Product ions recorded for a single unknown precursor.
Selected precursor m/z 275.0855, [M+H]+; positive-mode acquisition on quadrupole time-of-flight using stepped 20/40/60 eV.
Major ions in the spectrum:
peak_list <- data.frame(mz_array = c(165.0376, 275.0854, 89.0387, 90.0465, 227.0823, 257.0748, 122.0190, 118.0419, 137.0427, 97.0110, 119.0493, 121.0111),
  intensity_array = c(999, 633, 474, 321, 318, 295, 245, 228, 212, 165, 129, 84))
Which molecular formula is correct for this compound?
C14H14N2O2S
Groups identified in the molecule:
amide, phenol, thioether, benzene ring, pyridine
In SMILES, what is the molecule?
c1c(CSC)cccc1C(=O)Nc1ncccc1O
